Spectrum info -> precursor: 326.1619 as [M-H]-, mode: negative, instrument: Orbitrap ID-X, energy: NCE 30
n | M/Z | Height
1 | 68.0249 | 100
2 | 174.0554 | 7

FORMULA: C17H21N5O2
SMILES: Cc1ccccc1C(=O)NCC(=O)N1CCCC(n2cncn2)C1
